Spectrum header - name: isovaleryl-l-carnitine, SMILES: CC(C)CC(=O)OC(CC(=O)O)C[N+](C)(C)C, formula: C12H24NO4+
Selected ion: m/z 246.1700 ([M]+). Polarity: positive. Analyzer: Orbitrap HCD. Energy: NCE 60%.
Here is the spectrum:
high (> 30 %) at m/z 85.028 [C4H5O2+].
mid (5–30 %) at m/z 57.070 [C4H9+],57.033 [C3H5O+],60.080 [C3H10N+].
